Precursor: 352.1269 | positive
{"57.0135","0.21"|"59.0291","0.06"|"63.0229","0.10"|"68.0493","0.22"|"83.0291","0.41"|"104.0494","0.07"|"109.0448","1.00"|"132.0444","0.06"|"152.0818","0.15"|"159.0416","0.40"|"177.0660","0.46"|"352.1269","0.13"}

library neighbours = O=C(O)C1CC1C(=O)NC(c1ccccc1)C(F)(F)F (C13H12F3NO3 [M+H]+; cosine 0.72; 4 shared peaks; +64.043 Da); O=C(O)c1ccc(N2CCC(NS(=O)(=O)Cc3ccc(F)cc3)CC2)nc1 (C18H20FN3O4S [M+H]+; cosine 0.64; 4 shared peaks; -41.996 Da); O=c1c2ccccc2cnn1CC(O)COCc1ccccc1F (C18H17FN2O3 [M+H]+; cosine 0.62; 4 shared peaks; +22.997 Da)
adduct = [M+H]+
neutral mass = 351.1195
candidate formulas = C17H16F3N3O2 (+0.5 ppm), C15H27ClNO2PS (+2.2 ppm), C16H21ClF3NO2 (-4.7 ppm); 42 CHNOPSFCl formulas within 5 ppm
formula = C17H16F3N3O2
fragments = 177.0660 C9H9N2O2+; 159.0416 C8H6F3+; 152.0818 C7H10N3O+; 109.0448 C7H6F+; 68.0493 C4H6N+
smiles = O=C(NCc1cccc(C(F)(F)F)c1)c1ncoc1C1C2CNC1C2
instrument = Orbitrap ID-X, MSn scans merged into one pseudo-MS2
collision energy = NCE 20/30/40/60 merged
